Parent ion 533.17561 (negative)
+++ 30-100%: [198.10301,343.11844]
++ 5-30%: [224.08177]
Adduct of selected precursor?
[M+Cl]-
Candidate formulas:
C21H36F6O2S2 (+0.2 ppm), C32H26N4O2 (+1.3 ppm), C16H31F5N6O4S (+2.9 ppm), C15H33F3N6O7S (-4.3 ppm); 157 CHNOPSFCl formulas within 5 ppm
Assigned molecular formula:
C32H26N4O2
Peak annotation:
343.11844 C20H15N4O2-, 198.10301 C12H12N3-
What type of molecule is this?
Benzene and substituted derivatives / Anilides
Notes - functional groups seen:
amide, benzene ring, imidazole
Compound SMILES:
Cc1nc2c([nH]1)CCN(C(=O)c1ccc(NC(=O)c3ccccc3-c3ccccc3)cc1)c1ccccc1-2
Compound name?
Conivaptan
MS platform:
Orbitrap ID-X
Collision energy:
60% (normalized)
